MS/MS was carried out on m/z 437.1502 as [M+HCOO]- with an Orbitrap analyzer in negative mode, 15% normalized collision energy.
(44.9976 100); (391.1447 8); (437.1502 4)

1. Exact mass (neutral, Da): 392.1518
2. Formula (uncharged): C18H24N4O4S
3. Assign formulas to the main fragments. 391.1447 C18H23N4O4S-
4. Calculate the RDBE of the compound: 9
5. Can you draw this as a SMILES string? COc1cccc(CNC(=O)C2CCN(S(=O)(=O)c3cn(C)cn3)CC2)c1
6. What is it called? N-[(3-METHOXYPHENYL)METHYL]-1-[(1-METHYL-1H-IMIDAZOL-4-YL)SULFONYL]PIPERIDINE-4-CARBOXAMIDE
